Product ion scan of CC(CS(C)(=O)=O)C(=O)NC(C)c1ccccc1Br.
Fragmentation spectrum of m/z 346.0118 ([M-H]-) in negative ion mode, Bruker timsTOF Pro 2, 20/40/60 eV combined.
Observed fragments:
63.962 (19, O2S-), 78.919 (100, Br-), 78.986 (93, CH3O2S-), 346.011 (20, C13H17BrNO3S-)
Ion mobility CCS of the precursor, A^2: 169.9
